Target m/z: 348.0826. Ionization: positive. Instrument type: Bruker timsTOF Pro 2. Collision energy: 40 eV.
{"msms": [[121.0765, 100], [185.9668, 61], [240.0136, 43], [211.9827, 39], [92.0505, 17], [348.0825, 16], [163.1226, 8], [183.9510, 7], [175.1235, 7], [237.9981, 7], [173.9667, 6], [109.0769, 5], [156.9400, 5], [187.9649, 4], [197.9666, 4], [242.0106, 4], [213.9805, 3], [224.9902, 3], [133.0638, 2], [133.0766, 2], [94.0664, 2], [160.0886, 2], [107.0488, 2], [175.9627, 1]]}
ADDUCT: [M+H]+
FORMULA: C15H18BrN5
GROUPS: aniline nitrogen; pyridine; pyrrolidine; pyrimidine; aryl bromide
NAME: N-{[1-(5-bromopyrimidin-2-yl)pyrrolidin-3-yl]methyl}-6-methylpyridin-2-amine
SMILES: Cc1cccc(NCC2CCN(c3ncc(Br)cn3)C2)n1
